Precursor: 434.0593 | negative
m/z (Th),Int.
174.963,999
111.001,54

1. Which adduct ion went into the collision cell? [M-H]-
2. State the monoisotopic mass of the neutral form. 435.0656
3. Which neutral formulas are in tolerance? C19H18ClN3O5S (+2.3 ppm), C9H22Cl2F2N5O6P (+3.0 ppm), C15H18ClN3O10 (-3.4 ppm), C15H14FN9O2S2 (-6.9 ppm), C27H11F2NO3 (-9.5 ppm); 304 CHNOPSFCl formulas within 10 ppm
4. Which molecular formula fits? C19H18ClN3O5S
5. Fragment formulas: 174.963 C6H4ClO2S-; 111.001 C6H4Cl-
6. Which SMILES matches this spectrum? O=c1c(N(C)S(=O)(=O)c2ccc(Cl)c(C(=O)O)c2)c(C)n(C)n1-c1ccccc1
7. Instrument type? Bruker timsTOF Pro 2
8. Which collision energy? 20 eV
9. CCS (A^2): 192.6
